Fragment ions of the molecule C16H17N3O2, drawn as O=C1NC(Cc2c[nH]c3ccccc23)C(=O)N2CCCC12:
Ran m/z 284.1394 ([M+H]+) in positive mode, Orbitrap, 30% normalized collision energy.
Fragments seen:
- ABUNDANT (> 30 %): 130.065 [C9H8N+]
- LESS ABUNDANT (5–30 %): 170.060 [C11H8NO+]
- LOW ABUNDANCE (≤ 5 %): 70.065 [C4H8N+]	125.071 [C6H9N2O+]	132.081 [C9H10N+]	147.044	159.092 [C10H11N2+]
